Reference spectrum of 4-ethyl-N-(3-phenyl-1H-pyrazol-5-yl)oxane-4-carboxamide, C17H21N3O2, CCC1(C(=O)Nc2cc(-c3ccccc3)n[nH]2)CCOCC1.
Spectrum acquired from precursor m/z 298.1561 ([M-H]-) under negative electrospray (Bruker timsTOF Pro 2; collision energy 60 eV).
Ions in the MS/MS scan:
101.0394 11
128.0496 4 C9H6N-
157.0534 4
157.0645 20
158.0716 46 C9H8N3-
184.0516 100 C10H6N3O-
Collision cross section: 177.3
